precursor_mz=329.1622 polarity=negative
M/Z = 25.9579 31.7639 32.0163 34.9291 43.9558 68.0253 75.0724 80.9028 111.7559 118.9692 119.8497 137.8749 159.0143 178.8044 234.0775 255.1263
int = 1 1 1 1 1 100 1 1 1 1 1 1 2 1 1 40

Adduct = [M+HCOO]-
Formula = C16H20N4O
Rdbe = 9
Smiles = C(CC(=O)NC1(c2ccccc2)CCC1)Cn1cncn1
Instrument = Bruker timsTOF Pro 2
Collision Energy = 40 eV
Ccs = 178.1
